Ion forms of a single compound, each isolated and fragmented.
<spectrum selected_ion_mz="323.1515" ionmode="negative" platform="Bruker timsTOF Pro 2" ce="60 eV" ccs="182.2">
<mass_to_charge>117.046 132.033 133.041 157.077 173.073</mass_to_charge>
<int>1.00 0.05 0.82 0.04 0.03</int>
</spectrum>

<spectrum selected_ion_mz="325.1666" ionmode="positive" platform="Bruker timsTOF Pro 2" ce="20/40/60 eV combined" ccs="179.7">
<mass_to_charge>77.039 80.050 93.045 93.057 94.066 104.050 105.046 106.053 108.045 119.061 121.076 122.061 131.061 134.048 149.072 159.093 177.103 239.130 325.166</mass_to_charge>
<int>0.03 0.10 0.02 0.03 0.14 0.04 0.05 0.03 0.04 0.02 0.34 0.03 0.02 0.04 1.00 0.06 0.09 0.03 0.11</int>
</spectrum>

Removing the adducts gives 324.1588 from 323.1515 as [M-H]-; 324.1593 from 325.1666 as [M+H]+.
What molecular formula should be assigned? C18H20N4O2. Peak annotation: from the [M+H]+ precursor, 177.103 C10H13N2O+; 149.072 C8H9N2O+; 121.076 C7H9N2+; 94.066 C6H8N+; 80.050 C5H6N+. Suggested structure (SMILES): CC1CN(C(=O)C2CC2c2cnn(C)c2)c2ccccc2NC1=O.
